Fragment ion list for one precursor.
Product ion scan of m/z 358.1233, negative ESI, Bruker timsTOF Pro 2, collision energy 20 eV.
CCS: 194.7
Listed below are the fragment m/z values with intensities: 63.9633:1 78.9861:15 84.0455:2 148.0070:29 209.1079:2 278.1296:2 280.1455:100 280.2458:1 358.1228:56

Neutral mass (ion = [M-H]-): 358.1233 + 1.0073 = 359.1306 Da.
Taking C18H21N3O3S from the 78 candidates at 10 ppm (+0.6 ppm error, RDBE 10).
Subformula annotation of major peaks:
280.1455 C17H18N3O-, loss of CH2O2S
148.0070 C4H6NO3S-, loss of C14H14N2
78.9861 CH3O2S-, loss of C17H17N3O
These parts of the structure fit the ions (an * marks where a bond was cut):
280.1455 *N(C)CC(=O)Nc1ccc(N2CCc3ccccc32)cc1
148.0070 *C(=O)CN(C)S(C)(=O)=O
78.9861 *S(C)(=O)=O
What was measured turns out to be CN(CC(=O)Nc1ccc(N2CCc3ccccc32)cc1)S(C)(=O)=O, i.e. C18H21N3O3S.
